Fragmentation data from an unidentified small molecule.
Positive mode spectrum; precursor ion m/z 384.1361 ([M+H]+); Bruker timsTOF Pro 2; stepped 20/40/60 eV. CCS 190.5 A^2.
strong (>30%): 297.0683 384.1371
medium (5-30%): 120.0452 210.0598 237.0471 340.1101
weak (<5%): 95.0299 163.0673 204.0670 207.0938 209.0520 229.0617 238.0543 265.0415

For [M+H]+ the neutral molecule weighs 384.1361 - 1.0073 = 383.1288.
formula_candidates=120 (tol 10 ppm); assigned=C20H18FN3O4; error=+1.8 ppm; rdbe=13
Product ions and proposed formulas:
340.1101 C18H15FN3O3+, loss of C2H4O
297.0683 C16H10FN2O3+, loss of morpholine (C4H9NO)
237.0471 C14H6FN2O+, loss of C6H13NO3
210.0598 C13H7FN2+, loss of C7H12NO4
In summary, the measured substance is COC(=O)c1ccc2c(=O)n(-c3cccc(F)c3)c(N3CCOCC3)nc2c1, of composition C20H18FN3O4.
